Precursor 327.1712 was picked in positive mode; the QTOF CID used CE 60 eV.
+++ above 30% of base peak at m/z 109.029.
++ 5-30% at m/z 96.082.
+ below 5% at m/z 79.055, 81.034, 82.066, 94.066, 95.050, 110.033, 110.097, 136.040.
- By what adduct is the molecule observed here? [M+H]+
- Monoisotopic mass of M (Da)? 326.1630
- Which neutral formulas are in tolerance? C11H24ClFN6O2 (+1.8 ppm), C19H22N2O3 (+2.7 ppm), C9H20F6N6 (-4.4 ppm), C17H19FN6 (-4.9 ppm), C19H22F4 (-5.6 ppm); 40 CHNOPSFCl formulas within 10 ppm
- Composition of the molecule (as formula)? C19H22N2O3
- Product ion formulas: 136.040 C7H6NO2+, 110.097 C7H12N+, 109.029 C6H5O2+, 96.082 C6H10N+, 94.066 C6H8N+, 81.034 C5H5O+
- Connectivity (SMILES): c1(COc2ccccc2)ccoc1C(=O)N1CCC2(CCNC2)C1
